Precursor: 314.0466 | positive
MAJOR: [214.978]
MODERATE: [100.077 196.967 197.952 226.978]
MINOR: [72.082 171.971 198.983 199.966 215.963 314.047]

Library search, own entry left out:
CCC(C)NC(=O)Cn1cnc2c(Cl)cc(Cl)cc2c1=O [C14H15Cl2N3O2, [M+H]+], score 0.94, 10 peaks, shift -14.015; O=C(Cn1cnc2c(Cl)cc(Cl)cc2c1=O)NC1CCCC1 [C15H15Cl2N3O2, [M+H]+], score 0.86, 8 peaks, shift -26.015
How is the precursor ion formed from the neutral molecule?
[M+H]+
Which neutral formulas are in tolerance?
C9H8FN7O3S (0.0 ppm), C13H9F2NO6 (-1.5 ppm), C13H13Cl2N3O2 (+2.7 ppm), C11H9ClFN5O3 (+4.9 ppm), C11H6F3N5O3 (-9.4 ppm); 70 CHNOPSFCl formulas within 10 ppm
Assigned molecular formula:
C13H13Cl2N3O2
Double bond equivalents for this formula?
8
What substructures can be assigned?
amide, benzene ring, pyrimidine, aryl chloride
Putative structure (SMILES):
CC(C)NC(=O)Cn1cnc2c(Cl)cc(Cl)cc2c1=O
MS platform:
Bruker timsTOF Pro 2
Which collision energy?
40 eV
